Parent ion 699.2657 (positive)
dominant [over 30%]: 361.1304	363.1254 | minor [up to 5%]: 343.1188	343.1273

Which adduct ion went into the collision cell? [2M+Na]+. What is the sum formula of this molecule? C17H23ClN2O3. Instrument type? Bruker timsTOF Pro 2. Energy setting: 60 eV. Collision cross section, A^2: 255.1.
